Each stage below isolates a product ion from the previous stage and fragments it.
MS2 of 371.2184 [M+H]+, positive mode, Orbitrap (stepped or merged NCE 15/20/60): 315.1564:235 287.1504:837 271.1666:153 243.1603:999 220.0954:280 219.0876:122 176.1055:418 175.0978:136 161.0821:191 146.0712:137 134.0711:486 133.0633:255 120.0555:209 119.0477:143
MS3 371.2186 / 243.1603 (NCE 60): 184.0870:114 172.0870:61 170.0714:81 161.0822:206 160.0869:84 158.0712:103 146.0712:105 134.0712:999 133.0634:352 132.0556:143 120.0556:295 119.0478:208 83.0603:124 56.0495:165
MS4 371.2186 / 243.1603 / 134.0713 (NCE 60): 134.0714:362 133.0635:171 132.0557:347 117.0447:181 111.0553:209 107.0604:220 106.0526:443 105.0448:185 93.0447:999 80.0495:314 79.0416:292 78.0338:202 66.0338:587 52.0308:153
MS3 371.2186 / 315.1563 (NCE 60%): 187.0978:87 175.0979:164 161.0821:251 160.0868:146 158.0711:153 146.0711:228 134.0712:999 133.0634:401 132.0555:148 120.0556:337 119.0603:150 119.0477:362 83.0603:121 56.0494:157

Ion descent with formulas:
C19H27N6O2+, minus C4H8 gives C15H19N6O2+
Which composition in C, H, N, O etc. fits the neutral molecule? C19H26N6O2. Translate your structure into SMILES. CC(C)(C)OC(=O)N1CCN(c2cccc(-n3cc(C4CC4)nn3)n2)CC1.
